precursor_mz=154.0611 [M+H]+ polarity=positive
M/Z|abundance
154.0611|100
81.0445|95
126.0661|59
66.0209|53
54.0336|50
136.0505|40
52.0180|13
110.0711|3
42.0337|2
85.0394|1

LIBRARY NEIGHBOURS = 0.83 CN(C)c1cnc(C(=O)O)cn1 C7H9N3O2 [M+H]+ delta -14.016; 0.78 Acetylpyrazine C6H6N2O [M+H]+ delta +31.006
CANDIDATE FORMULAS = C6H7N3O2 (0.0 ppm)
FORMULA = C6H7N3O2
FRAGMENTS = 136.0505 C6H6N3O+; 126.0661 C5H8N3O+; 110.0711 C5H8N3+; 81.0445 C4H5N2+
SMILES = CNc1cnc(C(=O)O)cn1
INSTRUMENT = Orbitrap ID-X
COLLISION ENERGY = NCE 20/30/60 merged
